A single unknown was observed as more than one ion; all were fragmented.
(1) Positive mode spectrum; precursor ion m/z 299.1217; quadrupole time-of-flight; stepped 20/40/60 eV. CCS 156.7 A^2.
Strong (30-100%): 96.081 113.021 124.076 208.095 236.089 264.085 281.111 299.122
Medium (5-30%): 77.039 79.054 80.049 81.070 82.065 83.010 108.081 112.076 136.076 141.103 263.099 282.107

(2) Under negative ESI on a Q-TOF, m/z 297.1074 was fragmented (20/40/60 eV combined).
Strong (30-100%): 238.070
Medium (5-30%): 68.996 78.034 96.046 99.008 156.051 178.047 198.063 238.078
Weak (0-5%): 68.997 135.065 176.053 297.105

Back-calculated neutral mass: 298.1144 from 299.1217 as [M+H]+; 298.1147 from 297.1074 as [M-H]-.
Q: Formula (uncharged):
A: C11H17F3N2O4
Q: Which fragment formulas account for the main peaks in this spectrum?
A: from the [M-H]- precursor, 238.078 C8H12F2N2O4-; 238.070 C9H11F3NO3-; 96.046 C5H6NO-; 78.034 C5H4N-; 68.996 CF3-
Q: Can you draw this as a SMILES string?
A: NC(=O)CC1(O)CCCN(C(=O)COCC(F)(F)F)C1
